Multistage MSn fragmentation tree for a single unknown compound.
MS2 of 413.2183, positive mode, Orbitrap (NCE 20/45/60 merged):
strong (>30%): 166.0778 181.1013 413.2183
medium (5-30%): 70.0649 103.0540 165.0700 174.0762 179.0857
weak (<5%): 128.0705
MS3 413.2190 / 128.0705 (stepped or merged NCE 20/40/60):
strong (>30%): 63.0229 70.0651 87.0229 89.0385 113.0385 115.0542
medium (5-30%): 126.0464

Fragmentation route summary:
C22H29N4O4+, minus C16H19N3O2 gives C6H10NO2+
How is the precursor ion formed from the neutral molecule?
[M+H]+
Which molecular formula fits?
C22H28N4O4
Which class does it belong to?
Benzenoids > Benzene and substituted derivatives > Diphenylmethanes
Molecular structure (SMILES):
c1(C(COCC(=O)NC(CCCN=C(N)N)C(=O)O)c2ccccc2)ccccc1
